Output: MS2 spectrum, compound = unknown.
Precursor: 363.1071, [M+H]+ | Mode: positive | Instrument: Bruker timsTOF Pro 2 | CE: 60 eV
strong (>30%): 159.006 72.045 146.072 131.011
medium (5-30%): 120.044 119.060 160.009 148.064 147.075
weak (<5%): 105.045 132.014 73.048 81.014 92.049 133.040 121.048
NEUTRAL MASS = 362.0991
FORMULA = C17H13F3N4O2
SMILES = CN(C)c1nnc(-c2ccc(NC(=O)c3cc(F)c(F)c(F)c3)cc2)o1
